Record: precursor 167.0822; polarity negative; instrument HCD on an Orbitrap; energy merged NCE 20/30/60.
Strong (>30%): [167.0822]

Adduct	[M-H]-
Neutral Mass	168.0899
Candidate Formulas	C8H12N2O2 (-2.4 ppm)
Formula	C8H12N2O2
